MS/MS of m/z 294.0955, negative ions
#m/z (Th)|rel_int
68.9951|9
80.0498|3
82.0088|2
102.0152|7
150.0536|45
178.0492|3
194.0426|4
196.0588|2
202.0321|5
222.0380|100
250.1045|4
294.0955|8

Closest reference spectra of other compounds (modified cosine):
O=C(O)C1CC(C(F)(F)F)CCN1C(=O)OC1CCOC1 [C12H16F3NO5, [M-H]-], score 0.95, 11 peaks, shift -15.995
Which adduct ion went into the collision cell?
[M-H]-
Enter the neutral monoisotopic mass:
295.1031
Which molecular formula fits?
C12H16F3NO4
Neutral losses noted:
CO2 (carbon dioxide) to 250.1045
Does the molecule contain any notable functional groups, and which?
carboxylic acid; carbamate; piperidine; trifluoromethyl
Q: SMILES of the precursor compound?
O=C(O)C1CC(C(F)(F)F)CCN1C(=O)OCC1CC1
Which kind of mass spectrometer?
Bruker timsTOF Pro 2
CE:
stepped 20/40/60 eV
Collision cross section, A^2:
184.1
